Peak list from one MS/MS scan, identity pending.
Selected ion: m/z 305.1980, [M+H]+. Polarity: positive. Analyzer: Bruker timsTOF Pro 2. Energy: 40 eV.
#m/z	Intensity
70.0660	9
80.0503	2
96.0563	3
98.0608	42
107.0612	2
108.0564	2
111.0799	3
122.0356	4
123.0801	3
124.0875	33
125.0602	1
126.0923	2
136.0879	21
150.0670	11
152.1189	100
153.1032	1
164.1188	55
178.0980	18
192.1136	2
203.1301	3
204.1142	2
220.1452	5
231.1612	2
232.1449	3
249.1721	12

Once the [M+H]+ adduct is accounted for, M = 305.1980 - 1.0073 = 304.1907 Da.
A 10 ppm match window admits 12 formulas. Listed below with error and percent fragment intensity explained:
C16H24N4O2 +2.6 ppm, 100%
C14H29N2O3P -2.8 ppm, 100%
C15H29ClN2O2 -3.4 ppm, 97%
C9H21FN10O +7.7 ppm, 90%
Rather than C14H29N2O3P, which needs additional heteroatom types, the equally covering C16H24N4O2 is selected (+2.6 ppm, RDBE 7).
Explained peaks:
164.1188 C9H14N3+, loss of C7H11NO2
152.1189 C8H14N3+, loss of C8H11NO2
136.0879 C7H10N3+, loss of C9H15NO2
124.0875 C6H10N3+, loss of C10H15NO2
98.0608 C5H8NO+, loss of C11H17N3O
Pieces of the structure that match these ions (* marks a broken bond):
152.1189 *Nc1cc(C2CC2)n(CC)n1
136.0879 *Cn1nc(N*)cc1C1CC1
124.0875 *Nc1cc(C2CC2)n(*)n1
Formula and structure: C16H24N4O2; C(C)n1nc(NC(=O)C2CCN(C(=O)CC)C2)cc1C1CC1
